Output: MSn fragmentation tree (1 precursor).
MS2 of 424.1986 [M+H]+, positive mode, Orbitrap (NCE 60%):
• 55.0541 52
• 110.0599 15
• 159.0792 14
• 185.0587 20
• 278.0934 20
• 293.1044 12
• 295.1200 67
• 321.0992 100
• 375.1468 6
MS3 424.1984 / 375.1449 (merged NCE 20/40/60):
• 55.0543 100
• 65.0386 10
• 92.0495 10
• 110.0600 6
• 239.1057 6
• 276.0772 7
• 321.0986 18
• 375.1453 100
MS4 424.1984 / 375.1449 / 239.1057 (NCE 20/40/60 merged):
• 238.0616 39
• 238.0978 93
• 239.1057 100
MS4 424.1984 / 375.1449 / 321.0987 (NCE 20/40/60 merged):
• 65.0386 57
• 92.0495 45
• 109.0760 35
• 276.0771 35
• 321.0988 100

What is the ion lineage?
C22H26N5O4+, minus CH7NO gives C21H19N4O3+, minus C4H6 gives C17H13N4O3+
MolecularFormula: C22H25N5O4. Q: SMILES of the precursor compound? CNC(=O)Nc1cc(Oc2cncc(C)c2)c(-c2ccc(OCC(C)(C)O)nc2)cn1.
